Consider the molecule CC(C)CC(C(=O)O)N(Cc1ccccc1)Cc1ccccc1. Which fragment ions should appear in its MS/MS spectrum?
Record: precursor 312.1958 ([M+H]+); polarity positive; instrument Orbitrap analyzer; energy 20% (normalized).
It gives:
88.0391 | 0.05 / 91.0541 | 1.00 C7H7+ / 146.0966 | 0.04 C10H12N+ / 174.1278 | 0.03 C12H16N+ / 176.1434 | 0.11 C12H18N+ / 181.1011 | 0.35 C14H13+ / 190.1226 | 0.05 C12H16NO+ / 202.1339 | 0.13 / 220.1333 | 0.17 C13H18NO2+ / 266.1902 | 0.02 C19H24N+
312.1958 | 0.50 C20H26NO2+
